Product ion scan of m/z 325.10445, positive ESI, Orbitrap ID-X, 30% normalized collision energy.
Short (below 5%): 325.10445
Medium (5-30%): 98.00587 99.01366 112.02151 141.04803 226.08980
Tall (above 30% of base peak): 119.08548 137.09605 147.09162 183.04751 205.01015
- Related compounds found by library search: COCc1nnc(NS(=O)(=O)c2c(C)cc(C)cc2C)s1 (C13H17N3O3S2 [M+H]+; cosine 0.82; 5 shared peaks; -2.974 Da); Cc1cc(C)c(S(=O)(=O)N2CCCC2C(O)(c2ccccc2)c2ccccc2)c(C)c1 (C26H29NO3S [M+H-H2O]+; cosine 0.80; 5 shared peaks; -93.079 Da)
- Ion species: [M+H]+
- Formula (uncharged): C15H20N2O2S2
- Detected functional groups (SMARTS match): sulfonamide, benzene ring, thiazole
- Structural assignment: Cc1cc(C)c(S(=O)(=O)N(C)CCc2nccs2)c(C)c1
